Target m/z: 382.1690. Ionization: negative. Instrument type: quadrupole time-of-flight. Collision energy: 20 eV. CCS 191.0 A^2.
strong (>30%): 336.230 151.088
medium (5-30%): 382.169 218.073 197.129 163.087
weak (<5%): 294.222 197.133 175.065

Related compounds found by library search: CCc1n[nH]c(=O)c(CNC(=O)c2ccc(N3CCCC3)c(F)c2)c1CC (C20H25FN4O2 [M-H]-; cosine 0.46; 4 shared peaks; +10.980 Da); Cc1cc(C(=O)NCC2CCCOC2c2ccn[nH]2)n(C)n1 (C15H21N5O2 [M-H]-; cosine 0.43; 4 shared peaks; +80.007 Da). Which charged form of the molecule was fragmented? [M-H]-. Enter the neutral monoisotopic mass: 383.1758. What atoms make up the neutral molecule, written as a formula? C20H22FN5O2. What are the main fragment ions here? 218.073 C11H9FN3O-, 163.087 C9H11N2O-, 151.088 C8H11N2O-. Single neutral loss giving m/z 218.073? C9H12N2O. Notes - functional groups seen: amide; benzene ring; pyrazole; aryl fluoride. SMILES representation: Cc1c(C(=O)NCC2CCCOC2c2cn[nH]c2)cnn1-c1ccc(F)cc1.
